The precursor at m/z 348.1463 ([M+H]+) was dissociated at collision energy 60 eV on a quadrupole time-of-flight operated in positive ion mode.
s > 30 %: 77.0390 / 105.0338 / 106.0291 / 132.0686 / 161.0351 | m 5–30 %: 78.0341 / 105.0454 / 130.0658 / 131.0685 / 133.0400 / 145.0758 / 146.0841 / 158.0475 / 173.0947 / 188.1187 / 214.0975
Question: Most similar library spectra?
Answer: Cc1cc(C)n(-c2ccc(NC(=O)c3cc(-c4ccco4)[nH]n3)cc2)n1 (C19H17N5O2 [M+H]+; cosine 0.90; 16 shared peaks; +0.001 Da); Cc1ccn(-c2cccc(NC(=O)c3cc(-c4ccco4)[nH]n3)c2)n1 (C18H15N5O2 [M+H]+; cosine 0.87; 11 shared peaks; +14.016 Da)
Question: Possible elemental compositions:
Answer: C19H17N5O2 (+2.3 ppm), C11H18F5N5O2 (+2.8 ppm), C18H22ClN3O2 (-3.0 ppm), C13H28Cl2FN3S (+7.3 ppm), C12H22FN7S2 (+8.1 ppm); 63 CHNOPSFCl formulas within 10 ppm
Question: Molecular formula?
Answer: C19H17N5O2
Question: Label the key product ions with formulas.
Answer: 161.0351 C8H5N2O2+; 105.0338 C7H5O+; 77.0390 C6H5+
Question: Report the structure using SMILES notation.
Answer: Cc1cc(C)n(-c2cccc(NC(=O)c3cc(-c4ccco4)[nH]n3)c2)n1
